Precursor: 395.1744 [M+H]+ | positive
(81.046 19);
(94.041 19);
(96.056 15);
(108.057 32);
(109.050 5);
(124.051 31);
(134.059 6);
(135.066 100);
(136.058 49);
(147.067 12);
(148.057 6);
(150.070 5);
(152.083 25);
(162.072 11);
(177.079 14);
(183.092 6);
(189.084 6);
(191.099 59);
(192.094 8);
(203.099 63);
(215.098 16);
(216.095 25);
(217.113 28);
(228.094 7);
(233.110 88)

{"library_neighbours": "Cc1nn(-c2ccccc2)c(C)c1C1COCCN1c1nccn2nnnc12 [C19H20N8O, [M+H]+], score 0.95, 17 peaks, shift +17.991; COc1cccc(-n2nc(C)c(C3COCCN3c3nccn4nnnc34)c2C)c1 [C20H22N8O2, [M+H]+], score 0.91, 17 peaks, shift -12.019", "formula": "C19H19FN8O", "fragments": "233.110 C13H14FN2O+, 217.113 C13H14FN2+, 216.095 C12H11FN3+, 203.099 C12H12FN2+, 191.099 C11H12FN2+", "name": "3-[1-(2-fluorophenyl)-3,5-dimethyl-1H-pyrazol-4-yl]-4-{[1,2,3,4]tetrazolo[1,5-a]pyrazin-8-yl}morpholine", "smiles": "Cc1nn(-c2ccccc2F)c(C)c1C1COCCN1c1nccn2nnnc12", "instrument": "Bruker timsTOF Pro 2", "collision_energy": "40 eV", "ccs": "190.3"}
